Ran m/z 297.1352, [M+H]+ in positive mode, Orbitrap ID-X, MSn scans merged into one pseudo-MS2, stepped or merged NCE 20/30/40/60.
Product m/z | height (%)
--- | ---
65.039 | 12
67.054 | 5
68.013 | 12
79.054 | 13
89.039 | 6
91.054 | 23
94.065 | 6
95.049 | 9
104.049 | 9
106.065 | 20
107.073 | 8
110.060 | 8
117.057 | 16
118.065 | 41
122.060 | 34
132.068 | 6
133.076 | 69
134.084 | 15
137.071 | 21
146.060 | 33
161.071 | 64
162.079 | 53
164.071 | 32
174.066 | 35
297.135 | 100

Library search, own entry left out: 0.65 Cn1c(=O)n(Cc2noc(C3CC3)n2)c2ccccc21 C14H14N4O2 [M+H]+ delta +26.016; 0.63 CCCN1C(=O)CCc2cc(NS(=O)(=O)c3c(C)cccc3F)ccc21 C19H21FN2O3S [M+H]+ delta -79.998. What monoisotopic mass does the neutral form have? 296.1273. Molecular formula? C16H16N4O2. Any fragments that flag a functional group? 91.054 = benzyl/tropylium. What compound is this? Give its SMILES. Cc1cc(N=Nc2ccc3c(c2)CCC(=O)N3)c(N)cc1O.
